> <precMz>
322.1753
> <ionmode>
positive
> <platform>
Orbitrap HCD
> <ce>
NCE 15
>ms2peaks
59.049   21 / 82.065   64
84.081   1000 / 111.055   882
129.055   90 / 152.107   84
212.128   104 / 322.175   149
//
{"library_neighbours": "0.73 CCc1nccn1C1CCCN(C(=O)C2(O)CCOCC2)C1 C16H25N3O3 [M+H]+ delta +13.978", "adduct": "[M+H]+", "candidate_formulas": "C10H24N7O3P (+0.6 ppm), C11H23F4N3O3 (+1.5 ppm), C9H20FN9O3 (+2.2 ppm), C16H23N3O4 (-2.6 ppm), C16H29ClFNS (-4.1 ppm); 12 CHNOPSFCl formulas within 5 ppm", "formula": "C16H23N3O4", "precursor_ion": "C16H24N3O4+", "diagnostic_ions": "84.081 = tetrahydropyridinium (piperidine type)", "smiles": "O(C(C)=O)C(C)(C)C(=O)N1CCC(Oc2ccnc(C)n2)CC1"}
